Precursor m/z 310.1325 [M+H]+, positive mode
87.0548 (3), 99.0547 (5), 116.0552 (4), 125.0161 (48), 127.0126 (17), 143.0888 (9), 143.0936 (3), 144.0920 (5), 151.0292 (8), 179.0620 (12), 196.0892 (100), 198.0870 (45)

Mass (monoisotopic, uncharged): 309.1244
What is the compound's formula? C15H20ClN3O2
Formula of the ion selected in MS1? C15H21ClN3O2+
Fragmentation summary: 196.0892 C11H15ClN+; 179.0620 C11H12Cl+; 144.0920 C11H12+; 125.0161 C7H6Cl+; 99.0547 C4H7N2O+
Sum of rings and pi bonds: 7
Assigned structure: CN(CC(=O)N1CCCC1Cc1ccccc1Cl)C(N)=O
Instrument: Bruker timsTOF Pro 2
Energy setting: 40 eV
Collision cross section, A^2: 165.9
